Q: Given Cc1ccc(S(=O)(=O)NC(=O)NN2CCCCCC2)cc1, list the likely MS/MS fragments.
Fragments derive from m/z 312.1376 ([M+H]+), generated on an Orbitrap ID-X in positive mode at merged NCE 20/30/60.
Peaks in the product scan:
[56.0493 : 59 C3H6N+, 57.0571 : 217 C3H7N+, 61.0394 : 91 CH5N2O+, 65.0383 : 73 C5H5+, 68.0492 : 211 C4H6N+, 70.0648 : 488 C4H8N+, 82.0648 : 98 C5H8N+, 91.0539 : 660 C7H7+, 97.0884 : 346 C6H11N+, 98.0962 : 284 C6H12N+, 99.1040 : 266 C6H13N+, 109.0645 : 258, 113.1072 : 122 C6H13N2+, 115.1227 : 1000 C6H15N2+, 119.0601 : 151, 141.1021 : 424 C7H13N2O+, 155.0159 : 281 C7H7O2S+, 156.1129 : 80 C7H14N3O+, 157.1207 : 71 C7H15N3O+, 312.1374 : 651 C14H22N3O3S+]
